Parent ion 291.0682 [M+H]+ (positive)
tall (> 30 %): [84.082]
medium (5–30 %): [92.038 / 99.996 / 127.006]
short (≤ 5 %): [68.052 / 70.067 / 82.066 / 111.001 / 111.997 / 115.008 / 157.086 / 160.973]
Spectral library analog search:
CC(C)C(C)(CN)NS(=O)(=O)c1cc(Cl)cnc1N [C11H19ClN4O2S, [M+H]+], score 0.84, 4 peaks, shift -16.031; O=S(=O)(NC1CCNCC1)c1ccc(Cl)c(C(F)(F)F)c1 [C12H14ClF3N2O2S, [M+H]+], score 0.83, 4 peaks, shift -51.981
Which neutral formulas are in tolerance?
C10H15ClN4O2S (+1.7 ppm), C10H14F4O3S (+3.3 ppm), C8H20ClN2O3PS (-4.0 ppm), C8H11FN6O3S (+4.1 ppm), C9H4F2N10 (+7.2 ppm); 52 CHNOPSFCl formulas within 10 ppm
Elemental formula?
C10H15ClN4O2S
Best-matching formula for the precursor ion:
C10H16ClN4O2S+
Write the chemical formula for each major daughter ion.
127.006 C5H4ClN2+, 84.082 C5H10N+, 82.066 C5H8N+
Compound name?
2-amino-5-chloro-N-(piperidin-3-yl)pyridine-3-sulfonamide
Structure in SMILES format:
Nc1ncc(Cl)cc1S(=O)(=O)NC1CCCNC1
Instrument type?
Bruker timsTOF Pro 2
CE:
60 eV
CCS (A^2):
165.9
